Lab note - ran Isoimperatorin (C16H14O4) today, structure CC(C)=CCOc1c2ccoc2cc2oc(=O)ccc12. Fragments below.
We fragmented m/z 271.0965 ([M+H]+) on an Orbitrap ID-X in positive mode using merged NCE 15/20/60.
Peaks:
m/z,intensity %,ion
203.0340,100,C11H7O4+
147.0438,42,
91.0538,17,
131.0489,14,
119.0488,6,
159.0440,6,C10H7O2+
103.0539,4,
69.0696,4,C5H9+
